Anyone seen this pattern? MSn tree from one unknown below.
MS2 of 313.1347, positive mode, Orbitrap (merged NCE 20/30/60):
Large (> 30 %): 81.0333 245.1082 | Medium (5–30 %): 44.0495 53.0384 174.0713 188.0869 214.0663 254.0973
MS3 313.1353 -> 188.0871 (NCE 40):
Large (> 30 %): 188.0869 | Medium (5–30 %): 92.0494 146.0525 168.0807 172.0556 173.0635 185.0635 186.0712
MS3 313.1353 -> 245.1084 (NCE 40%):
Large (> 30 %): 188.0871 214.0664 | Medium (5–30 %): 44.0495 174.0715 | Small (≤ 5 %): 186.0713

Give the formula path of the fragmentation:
C18H18FN2O2+ -(C4H4O)-> C14H14FN2O+
What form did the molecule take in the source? [M+H]+. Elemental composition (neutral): C18H17FN2O2. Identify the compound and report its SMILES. CN(Cc1ccco1)C(=O)Cc1cccn1-c1ccc(F)cc1. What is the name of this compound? 2-[1-(4-FLUOROPHENYL)-1H-PYRROL-2-YL]-N-[(FURAN-2-YL)METHYL]-N-METHYLACETAMIDE.
